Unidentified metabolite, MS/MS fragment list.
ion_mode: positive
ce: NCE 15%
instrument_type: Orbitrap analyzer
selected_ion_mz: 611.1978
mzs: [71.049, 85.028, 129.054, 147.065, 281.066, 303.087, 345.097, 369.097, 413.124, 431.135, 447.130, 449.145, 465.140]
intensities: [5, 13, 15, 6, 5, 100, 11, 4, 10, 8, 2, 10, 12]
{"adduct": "[M+H]+", "neutral_losses": "C6H10O4 (an anhydro-deoxyhexose) to 465.140; C6H10O5 (an anhydrohexose) to 449.145; C6H12O6 (a hexose) to 431.135", "formula": "C28H34O15", "np_class": "Shikimates and Phenylpropanoids; Flavonoids", "smiles": "COc1ccc(C2CC(=O)c3c(O)cc(OC4OC(COC5OC(C)C(O)C(O)C5O)C(O)C(O)C4O)cc3O2)cc1O", "name": "hesperidin"}
